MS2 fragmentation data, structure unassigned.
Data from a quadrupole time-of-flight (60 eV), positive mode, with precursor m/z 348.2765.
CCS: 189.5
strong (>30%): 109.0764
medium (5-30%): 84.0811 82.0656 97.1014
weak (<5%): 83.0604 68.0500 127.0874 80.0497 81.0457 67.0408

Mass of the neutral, [M+H]+ basis: 348.2765 - 1.0073 = 347.2692 Da
Of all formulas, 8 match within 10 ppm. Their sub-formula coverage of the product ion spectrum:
C16H34FN5O2 -1.2 ppm, 29%
C19H33N5O +2.1 ppm, 100%
C17H38N3O2P -2.7 ppm, 29%
C16H37N5OS -7.7 ppm, 29%
The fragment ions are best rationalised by C19H33N5O (delta +2.1 ppm, RDBE 6).
Fragment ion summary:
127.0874 C6H11N2O+, loss of C13H23N3
109.0764 C6H9N2+, loss of C13H25N3O
97.1014 C7H13+, loss of C12H21N5O
84.0811 C5H10N+, loss of C14H24N4O; tetrahydropyridinium (piperidine type)
83.0604 C4H7N2+, loss of C15H27N3O
82.0656 C5H8N+, loss of C14H26N4O
68.0500 C4H6N+, loss of C15H28N4O
Which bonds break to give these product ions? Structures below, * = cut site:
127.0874 *C(=O)NC1CCN(*)CC1
109.0764 *C(C)c1cnn(C)c1
97.1014 *C1CCC(C)CC1
84.0811 *C1CCN(*)CC1
Final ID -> C1CC(NC(=O)NC(C)c2cnn(C)c2)CCN1C1CCC(C)CC1 | C19H33N5O
